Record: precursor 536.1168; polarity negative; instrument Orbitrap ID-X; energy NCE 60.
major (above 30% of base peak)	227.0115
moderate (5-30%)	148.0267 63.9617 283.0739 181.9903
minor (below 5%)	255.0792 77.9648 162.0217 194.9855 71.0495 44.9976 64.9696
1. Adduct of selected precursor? [M+HCOO]-
2. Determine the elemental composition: C22H25N3O6S2
3. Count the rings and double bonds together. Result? 12
4. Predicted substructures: lactam; methoxy; sulfonamide; benzene ring; indole
5. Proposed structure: O=S1(=O)CC(C)(C)C(=O)N1c1ccc(OC)c(S(=O)(=O)NCCc2c[nH]c3ccccc23)c1
